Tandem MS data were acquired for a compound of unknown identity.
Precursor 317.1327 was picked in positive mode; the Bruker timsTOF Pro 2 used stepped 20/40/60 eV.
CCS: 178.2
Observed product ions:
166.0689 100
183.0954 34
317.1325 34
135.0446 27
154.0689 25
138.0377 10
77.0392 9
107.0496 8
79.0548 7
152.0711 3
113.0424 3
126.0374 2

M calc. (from [M+H]+): 317.1327 - 1.0073 = 316.1254 Da
Tolerance 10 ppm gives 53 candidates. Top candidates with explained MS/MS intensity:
C14H21FN2O3S -0.8 ppm, 100%
C17H20N2O2S +2.8 ppm, 100%
C12H21ClN6S +5.5 ppm, 87%
Tie-break: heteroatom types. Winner C17H20N2O2S (+2.8 ppm, RDBE 9); runner-up C14H21FN2O3S needs more element kinds.
Can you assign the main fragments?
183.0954 C9H15N2S+, loss of C8H6O2
166.0689 C9H12NS+, loss of C8H9NO2
154.0689 C8H12NS+, loss of C9H9NO2
138.0377 C7H8NS+, loss of C10H13NO2
135.0446 C8H7O2+, loss of C9H14N2S
In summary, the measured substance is Cc1ccc(O)c(C(=O)NCCc2nc3c(s2)CCCC3)c1, of composition C17H20N2O2S.
